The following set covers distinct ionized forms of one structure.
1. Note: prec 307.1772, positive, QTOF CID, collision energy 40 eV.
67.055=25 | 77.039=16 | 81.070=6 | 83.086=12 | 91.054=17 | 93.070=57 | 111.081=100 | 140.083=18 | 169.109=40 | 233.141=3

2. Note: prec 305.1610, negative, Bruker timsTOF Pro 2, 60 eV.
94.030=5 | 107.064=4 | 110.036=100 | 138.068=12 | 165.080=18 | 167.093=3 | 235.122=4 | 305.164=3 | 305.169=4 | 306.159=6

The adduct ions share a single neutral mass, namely 306.1699 from 307.1772 as [M+H]+, 306.1683 from 305.1610 as [M-H]-.
Q: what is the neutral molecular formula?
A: C15H22N4O3
Q: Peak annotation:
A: from the [M+H]+ precursor, 169.109 C7H13N4O+, 140.083 C6H10N3O+, 111.081 C7H11O+, 93.070 C7H9+, 67.055 C5H7+
Q: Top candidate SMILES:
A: CC1(C(=O)N2CCCC(c3nc(=O)[nH][nH]3)C2)CC2CCC1O2
